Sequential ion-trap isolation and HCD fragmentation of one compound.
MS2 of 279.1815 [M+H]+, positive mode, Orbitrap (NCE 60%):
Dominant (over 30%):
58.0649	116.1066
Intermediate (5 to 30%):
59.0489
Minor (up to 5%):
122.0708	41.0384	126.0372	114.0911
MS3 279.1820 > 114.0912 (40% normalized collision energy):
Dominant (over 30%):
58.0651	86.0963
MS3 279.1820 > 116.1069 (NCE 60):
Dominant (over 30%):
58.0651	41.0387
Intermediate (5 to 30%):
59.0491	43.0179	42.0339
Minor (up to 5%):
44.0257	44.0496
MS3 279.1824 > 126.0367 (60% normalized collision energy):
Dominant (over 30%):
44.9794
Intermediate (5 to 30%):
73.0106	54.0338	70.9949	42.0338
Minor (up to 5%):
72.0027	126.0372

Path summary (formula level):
C14H23N4O2+ -(C8H11N3O)-> C6H12NO+
C14H23N4O2+ -(C8H9N3O)-> C6H14NO+
1. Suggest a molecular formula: C14H22N4O2
2. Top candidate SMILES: CCN(Cc1cc(-c2cnn(C)c2C)no1)C(C)CO
